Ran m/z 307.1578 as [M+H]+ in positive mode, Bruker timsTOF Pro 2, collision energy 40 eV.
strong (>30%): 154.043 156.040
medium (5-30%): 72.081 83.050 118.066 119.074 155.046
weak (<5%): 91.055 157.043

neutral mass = 306.1499
fragments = 154.043 C8H9ClN+; 119.074 C8H9N+; 118.066 C8H8N+
formula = C17H23ClN2O
smiles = O=C(NCC(c1ccccc1Cl)N1CCCC1)C1CCC1
